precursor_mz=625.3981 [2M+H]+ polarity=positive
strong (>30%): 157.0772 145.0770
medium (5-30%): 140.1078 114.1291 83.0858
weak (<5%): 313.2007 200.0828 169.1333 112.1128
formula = C18H24N4O
precursor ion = C36H49N8O2+
fragments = 200.0828 C11H10N3O+, 157.0772 C10H9N2+, 145.0770 C9H9N2+, 140.1078 C8H14NO+, 114.1291 C7H16N+, 112.1128 C7H14N+, 83.0858 C6H11+
rdbe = 9
smiles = c1cc(CNC(=O)N(C)C2CCCCC2)ccc1-n1cccn1
instrument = Bruker timsTOF Pro 2
collision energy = 60 eV
ccs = 248.8
